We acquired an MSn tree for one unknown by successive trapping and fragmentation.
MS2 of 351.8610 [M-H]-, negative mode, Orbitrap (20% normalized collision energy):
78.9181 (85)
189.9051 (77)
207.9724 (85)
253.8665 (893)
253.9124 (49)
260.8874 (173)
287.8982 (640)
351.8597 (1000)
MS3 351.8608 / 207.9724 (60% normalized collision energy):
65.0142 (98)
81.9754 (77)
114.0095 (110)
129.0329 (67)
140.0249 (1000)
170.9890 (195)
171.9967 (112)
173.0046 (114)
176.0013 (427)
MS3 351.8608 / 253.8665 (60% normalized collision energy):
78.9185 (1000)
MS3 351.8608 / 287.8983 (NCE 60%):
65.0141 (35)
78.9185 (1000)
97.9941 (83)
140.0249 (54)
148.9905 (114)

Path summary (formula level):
C8H4BrClN3O2S2-, minus C3H2N2S gives C5H2BrClNO2S-
1. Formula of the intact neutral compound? C8H5BrClN3O2S2
2. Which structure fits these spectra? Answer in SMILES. O=S(=O)(Nc1nccs1)c1cnc(Cl)c(Br)c1
